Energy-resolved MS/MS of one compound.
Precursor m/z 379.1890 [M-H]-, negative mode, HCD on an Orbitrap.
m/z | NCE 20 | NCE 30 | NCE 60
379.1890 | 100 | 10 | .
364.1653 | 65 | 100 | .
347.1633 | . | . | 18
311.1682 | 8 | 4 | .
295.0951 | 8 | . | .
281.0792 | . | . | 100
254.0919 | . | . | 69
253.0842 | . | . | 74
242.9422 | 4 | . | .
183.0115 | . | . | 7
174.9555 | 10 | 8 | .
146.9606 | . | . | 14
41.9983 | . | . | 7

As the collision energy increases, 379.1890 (C20H23N6O2-) gives way to 281.0792 (C13H9N6O2-) as the dominant ion.
Question: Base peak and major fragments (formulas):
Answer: 364.1653 C19H20N6O2-, 347.1633 C19H19N6O-, 281.0792 C13H9N6O2-, 253.0842 C12H9N6O-
Question: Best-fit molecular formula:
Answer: C20H24N6O2
Question: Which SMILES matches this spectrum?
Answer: COc1ccc(Nc2ncnc3c2cnn3C)cc1NC(=O)C1CCCCC1
